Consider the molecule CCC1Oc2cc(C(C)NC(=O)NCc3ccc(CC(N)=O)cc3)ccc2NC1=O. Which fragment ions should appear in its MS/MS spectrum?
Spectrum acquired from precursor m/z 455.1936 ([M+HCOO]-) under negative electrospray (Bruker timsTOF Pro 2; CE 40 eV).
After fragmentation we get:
134.062 | 0.04; 144.044 | 0.06; 163.090 | 0.02; 174.091 | 0.07; 176.073 | 0.03; 191.117 | 0.02; 202.087 | 0.33; 203.086 | 0.03; 219.114 | 0.55; 245.096 | 0.03; 262.120 | 0.48; 348.174 | 0.10; 366.184 | 1.00; 392.163 | 0.23; 409.186 | 0.20
